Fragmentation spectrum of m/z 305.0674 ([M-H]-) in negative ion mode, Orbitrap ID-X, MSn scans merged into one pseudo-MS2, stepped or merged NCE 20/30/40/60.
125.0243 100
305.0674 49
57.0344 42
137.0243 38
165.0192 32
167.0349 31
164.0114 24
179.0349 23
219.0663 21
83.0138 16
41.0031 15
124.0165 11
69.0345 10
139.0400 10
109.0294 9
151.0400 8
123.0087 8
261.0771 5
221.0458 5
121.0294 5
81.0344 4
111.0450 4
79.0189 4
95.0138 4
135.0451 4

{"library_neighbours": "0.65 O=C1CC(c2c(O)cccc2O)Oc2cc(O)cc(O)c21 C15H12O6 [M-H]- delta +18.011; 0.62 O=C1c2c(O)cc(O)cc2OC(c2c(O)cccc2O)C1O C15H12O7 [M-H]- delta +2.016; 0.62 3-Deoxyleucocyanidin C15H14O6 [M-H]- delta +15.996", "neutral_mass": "306.0740", "candidate_formulas": "C16H18O2S2 (-0.5 ppm), C7H16ClFN4O6 (+1.4 ppm), C15H14O7 (+2.4 ppm), C9H7FN10O2 (+3.0 ppm), C13H19FO3S2 (-4.2 ppm); 32 CHNOPSFCl formulas within 5 ppm", "formula": "C15H14O7", "precursor_ion": "C15H13O7-", "fragments": "137.0243 C7H5O3-; 125.0243 C6H5O3-; 57.0344 C3H5O-", "class": "Flavans", "np_class": "Shikimates and Phenylpropanoids / Flavonoids / Flavan-3-ols", "groups": "phenol, alcohol, benzene ring", "smiles": "Oc1cc(O)c2c(c1)OC(c1cc(O)c(O)c(O)c1)C(O)C2", "name": "(+)-Gallocatechin", "reported_from": "Camellia sinensis, Vitis vinifera, Acacia mearnsii and 150 more"}
